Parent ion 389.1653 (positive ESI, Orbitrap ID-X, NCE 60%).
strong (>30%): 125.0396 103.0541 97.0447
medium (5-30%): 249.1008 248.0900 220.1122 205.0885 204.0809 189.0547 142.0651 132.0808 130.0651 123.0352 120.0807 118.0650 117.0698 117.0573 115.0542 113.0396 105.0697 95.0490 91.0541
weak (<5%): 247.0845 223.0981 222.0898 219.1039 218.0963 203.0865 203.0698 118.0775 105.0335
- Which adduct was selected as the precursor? [M+H]+
- Candidate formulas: C13H30Cl2N6OS (+0.4 ppm), C24H21FN2O2 (-1.8 ppm), C15H24N4O8 (-3.6 ppm); 59 CHNOPSFCl formulas within 5 ppm
- Neutral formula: C24H21FN2O2
- Marker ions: 91.0541 = benzyl/tropylium
- Double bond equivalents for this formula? 15
- Assigned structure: O=C(COc1ccc(F)cc1)NCC(c1ccccc1)c1c[nH]c2ccccc12
